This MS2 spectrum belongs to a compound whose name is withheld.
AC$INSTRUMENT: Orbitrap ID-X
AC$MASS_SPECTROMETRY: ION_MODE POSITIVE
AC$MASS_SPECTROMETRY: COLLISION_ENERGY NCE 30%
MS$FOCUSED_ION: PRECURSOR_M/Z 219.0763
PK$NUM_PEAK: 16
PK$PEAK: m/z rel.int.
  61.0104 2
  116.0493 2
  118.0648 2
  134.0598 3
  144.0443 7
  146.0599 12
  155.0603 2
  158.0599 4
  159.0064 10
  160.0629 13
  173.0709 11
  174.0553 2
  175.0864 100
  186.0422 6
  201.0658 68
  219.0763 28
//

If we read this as [M+H]+, the neutral should be 219.0763 - 1.0073 = 218.0690 Da.
How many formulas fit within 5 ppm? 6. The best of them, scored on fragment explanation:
C9H12F2N2S +0.4 ppm, 2%
C11H10N2O3 -0.5 ppm, 94%
C6H11ClN6O +3.4 ppm, 4%
C6H11ClN6O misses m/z 175.0864; C11H10N2O3 gets it as C10H11N2O+.
Highest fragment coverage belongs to C11H10N2O3, which deviates by -0.5 ppm and has RDBE 8.
My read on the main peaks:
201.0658 C11H9N2O2+, loss of water (H2O)
175.0864 C10H11N2O+, loss of carbon dioxide (CO2)
173.0709 C10H9N2O+, loss of formic acid (or H2O + CO) (CH2O2)
160.0629 C9H8N2O+, loss of C2H3O2
144.0443 C9H6NO+, loss of C2H5NO2
Correct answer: Cn1nc(CC(=O)O)c2ccccc2c1=O with formula C11H10N2O3
